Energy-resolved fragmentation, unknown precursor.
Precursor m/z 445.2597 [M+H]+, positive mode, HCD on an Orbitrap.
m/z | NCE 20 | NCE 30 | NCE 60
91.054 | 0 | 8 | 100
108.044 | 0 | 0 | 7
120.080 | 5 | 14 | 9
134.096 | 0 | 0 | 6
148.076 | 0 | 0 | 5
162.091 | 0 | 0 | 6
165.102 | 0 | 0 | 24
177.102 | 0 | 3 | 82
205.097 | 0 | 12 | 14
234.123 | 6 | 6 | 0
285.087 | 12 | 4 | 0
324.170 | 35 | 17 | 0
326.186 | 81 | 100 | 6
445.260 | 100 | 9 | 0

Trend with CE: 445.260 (C27H33N4O2+) dominant early, 91.054 (C7H7+) dominant late.
Anyone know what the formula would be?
C27H32N4O2
Structure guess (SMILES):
c1ccccc1CN1CCc2nc(C(C)C)n(CC(=O)Nc3ccc(C)c(C)c3)c(=O)c2C1
